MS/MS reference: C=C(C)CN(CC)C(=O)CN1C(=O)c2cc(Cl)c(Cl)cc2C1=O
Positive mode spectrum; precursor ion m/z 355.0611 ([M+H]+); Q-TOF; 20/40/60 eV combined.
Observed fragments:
m/z 100.1123, y 43, id C6H14N+ / m/z 144.9607, y 10, id C6H3Cl2+ / m/z 172.9554, y 6, id C7H3Cl2O+ / m/z 197.9521, y 5, id C8H2Cl2NO+ / m/z 200.9509, y 22, id C8H3Cl2O2+ / m/z 227.9618, y 100, id C9H4Cl2NO2+ / m/z 355.0616, y 45, id C16H17Cl2N2O3+
CCS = 178.3
